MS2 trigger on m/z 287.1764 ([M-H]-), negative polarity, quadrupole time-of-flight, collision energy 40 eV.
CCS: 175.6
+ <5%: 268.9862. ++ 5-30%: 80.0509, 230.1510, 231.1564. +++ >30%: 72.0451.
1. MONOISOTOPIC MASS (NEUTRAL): 288.1838
2. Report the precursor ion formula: C17H23N2O2-
3. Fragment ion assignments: 72.0451 C3H6NO-
4. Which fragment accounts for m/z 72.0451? C3H6NO-
5. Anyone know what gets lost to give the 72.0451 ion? C14H17NO
6. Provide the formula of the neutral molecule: C17H24N2O2
7. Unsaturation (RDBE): 7
8. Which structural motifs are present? amide, benzene ring
9. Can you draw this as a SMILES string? CNC(=O)CC(=O)NC1CC(C)(C)CCc2ccccc21
